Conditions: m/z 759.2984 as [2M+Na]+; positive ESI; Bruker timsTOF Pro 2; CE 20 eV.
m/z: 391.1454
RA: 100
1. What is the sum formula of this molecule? C18H22F2N2O4
